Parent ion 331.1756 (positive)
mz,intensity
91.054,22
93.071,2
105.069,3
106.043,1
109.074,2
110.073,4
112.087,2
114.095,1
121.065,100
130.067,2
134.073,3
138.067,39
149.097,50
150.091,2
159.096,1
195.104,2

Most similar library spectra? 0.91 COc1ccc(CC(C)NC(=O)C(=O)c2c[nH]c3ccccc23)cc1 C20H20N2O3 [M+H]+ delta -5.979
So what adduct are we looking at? [M+H]+
From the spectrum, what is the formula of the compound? C17H22N4O3
Please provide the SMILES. O=C(NC(C)(C)c1ccccc1OC)C(=O)Nc1cc(C)n(C)n1
Which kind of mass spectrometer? Bruker timsTOF Pro 2
CE: 40 eV
CCS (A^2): 256.7
